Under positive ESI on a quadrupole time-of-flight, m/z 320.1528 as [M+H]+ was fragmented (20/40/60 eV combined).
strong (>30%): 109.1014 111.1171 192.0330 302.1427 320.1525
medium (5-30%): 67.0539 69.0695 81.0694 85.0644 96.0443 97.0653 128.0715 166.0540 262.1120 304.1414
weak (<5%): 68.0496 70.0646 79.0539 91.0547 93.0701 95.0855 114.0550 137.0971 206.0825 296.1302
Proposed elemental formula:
C14H25NO5S
Elucidated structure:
COC1CS(=O)(=O)CC1NC(=O)C1CC(C)(C)OC1(C)C
